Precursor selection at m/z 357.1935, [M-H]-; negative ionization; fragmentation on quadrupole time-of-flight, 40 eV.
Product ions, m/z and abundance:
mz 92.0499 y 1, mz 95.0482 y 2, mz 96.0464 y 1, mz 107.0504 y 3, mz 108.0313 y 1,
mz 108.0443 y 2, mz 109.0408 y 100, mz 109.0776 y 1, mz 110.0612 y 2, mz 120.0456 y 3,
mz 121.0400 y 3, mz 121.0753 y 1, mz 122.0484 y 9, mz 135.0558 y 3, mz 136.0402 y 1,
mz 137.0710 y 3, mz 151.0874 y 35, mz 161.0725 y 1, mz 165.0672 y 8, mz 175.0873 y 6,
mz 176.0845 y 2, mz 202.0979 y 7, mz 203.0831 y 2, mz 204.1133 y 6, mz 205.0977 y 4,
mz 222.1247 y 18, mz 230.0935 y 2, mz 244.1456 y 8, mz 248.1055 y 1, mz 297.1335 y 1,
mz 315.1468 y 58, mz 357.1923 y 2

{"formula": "C19H26N4O3", "smiles": "n1c(C2CC2)noc1C1CC(O)C(CNC(=O)c2cccn2C(C)C)C1"}
